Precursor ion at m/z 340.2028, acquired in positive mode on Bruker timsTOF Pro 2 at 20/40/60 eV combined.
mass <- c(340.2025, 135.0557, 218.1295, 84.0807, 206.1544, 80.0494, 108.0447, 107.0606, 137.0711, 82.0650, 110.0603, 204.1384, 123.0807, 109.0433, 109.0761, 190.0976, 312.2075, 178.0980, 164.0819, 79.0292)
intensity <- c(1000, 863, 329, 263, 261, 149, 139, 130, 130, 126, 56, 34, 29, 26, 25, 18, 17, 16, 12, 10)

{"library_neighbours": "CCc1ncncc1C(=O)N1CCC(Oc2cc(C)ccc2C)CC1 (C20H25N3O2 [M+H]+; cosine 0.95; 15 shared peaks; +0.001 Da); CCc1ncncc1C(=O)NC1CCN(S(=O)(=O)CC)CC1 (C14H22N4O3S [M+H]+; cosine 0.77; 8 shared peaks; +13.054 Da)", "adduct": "[M+H]+", "formula": "C20H25N3O2", "precursor_ion": "C20H26N3O2+", "smiles": "CCc1ncncc1C(=O)N1CCC(Oc2ccc(C)c(C)c2)CC1"}
